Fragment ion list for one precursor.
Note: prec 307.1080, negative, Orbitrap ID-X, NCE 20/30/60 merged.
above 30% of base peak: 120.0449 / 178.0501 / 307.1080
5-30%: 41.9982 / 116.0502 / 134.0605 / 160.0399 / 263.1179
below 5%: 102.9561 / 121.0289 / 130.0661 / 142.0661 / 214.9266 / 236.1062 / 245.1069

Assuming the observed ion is [M-H]-, M is 307.1080 + 1.0073 = 308.1153 Da.
22 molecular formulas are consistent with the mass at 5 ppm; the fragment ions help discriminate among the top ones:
C8H14F2N8O3 -1.4 ppm, 97%
C18H16N2O3 -2.6 ppm, 97%
C9H18FN6O3P -3.0 ppm, 97%
Result: C18H16N2O3 (-2.6 ppm, RDBE 12). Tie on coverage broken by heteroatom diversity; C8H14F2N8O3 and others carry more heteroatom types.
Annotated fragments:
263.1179 C17H15N2O-, loss of carbon dioxide (CO2)
178.0501 C9H8NO3-, loss of C9H7N
134.0605 C8H8NO-, loss of C10H7NO2
120.0449 C7H6NO-, loss of C11H9NO2
41.9982 CNO-, loss of C17H15NO2; cyanate
Cleaved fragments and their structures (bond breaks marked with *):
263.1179 *C(Cc1c[nH]c2ccccc12)NC(=O)c1ccccc1
178.0501 *C(NC(=O)c1ccccc1)C(=O)O
134.0605 *C(*)NC(=O)c1ccccc1
120.0449 *NC(=O)c1ccccc1
What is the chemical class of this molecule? Benzenoids > Benzene and substituted derivatives
Identity: N-benzoyltryptophan, C18H16N2O3, structure O=C(NC(Cc1c[nH]c2ccccc12)C(=O)O)c1ccccc1.
